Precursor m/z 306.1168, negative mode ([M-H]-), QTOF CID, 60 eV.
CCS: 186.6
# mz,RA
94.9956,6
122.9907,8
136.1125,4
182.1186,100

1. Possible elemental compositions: C16H21NO3S (-0.4 ppm), C8H20ClF2N5O3 (+5.9 ppm), C12H21NO8 (-8.6 ppm); 30 CHNOPSFCl formulas within 10 ppm
2. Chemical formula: C16H21NO3S
3. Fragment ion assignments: 182.1186 C10H16NO2-; 136.1125 C9H14N-; 122.9907 C6H3OS-; 94.9956 C5H3S-
4. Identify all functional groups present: carboxylic acid; amide; piperidine; thiophene
5. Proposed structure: O=C(O)C1CCC2CCCCC2N1C(=O)Cc1ccsc1
6. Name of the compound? 1-[2-(thiophen-3-yl)acetyl]-decahydroquinoline-2-carboxylic acid
